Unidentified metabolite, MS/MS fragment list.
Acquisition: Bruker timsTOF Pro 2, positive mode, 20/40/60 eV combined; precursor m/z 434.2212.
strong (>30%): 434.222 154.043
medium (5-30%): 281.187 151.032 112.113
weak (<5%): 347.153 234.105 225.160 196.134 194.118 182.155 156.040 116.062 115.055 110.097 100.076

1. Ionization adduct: [M+H]+
2. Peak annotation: 154.043 C8H9ClN+, 151.032 C9H8Cl+, 112.113 C7H14N+, 100.076 C5H10NO+
3. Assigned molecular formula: C23H32ClN3O3
4. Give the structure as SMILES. CN1C(=O)CC(C(=O)N2CCC(C)(CN3CCOCC3)CC2)C1c1cccc(Cl)c1
